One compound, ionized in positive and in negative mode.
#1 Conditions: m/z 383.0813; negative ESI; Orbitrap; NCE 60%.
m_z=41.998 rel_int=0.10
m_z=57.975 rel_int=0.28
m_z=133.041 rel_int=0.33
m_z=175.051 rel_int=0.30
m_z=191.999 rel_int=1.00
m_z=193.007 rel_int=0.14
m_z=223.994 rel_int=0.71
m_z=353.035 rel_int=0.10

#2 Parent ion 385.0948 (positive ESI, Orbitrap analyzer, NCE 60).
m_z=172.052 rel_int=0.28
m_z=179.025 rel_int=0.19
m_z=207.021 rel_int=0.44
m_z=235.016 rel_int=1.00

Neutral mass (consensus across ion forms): 384.0886 from 383.0813 as [M-H]-, 384.0875 from 385.0948 as [M+H]+
- From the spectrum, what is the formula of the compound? C20H17ClN2O4
- Assigned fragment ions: from the [M-H]- precursor, 353.035 C18H10ClN2O4-, 193.007 C10H6ClO2-, 191.999 C10H5ClO2-, 175.051 C9H7N2O2-, 133.041 C7H5N2O-
- Resolved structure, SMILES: COc1cc(Cl)cc2c1OC=CC(C(=O)Nc1ccc(NC(C)=O)cc1)=C2
